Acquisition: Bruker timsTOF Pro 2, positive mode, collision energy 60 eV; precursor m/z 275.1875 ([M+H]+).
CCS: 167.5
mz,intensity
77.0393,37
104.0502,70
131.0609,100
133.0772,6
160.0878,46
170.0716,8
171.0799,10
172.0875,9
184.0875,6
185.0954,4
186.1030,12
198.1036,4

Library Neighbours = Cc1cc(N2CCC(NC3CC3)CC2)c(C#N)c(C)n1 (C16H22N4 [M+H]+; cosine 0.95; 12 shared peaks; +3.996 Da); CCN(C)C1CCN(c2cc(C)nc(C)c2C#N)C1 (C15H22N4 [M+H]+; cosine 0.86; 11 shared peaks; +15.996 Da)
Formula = C15H22N4O
Smiles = Cc1cc(N2CCC(NCCO)CC2)c(C#N)c(C)n1
Name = 4-{4-[(2-hydroxyethyl)amino]piperidin-1-yl}-2,6-dimethylpyridine-3-carbonitrile
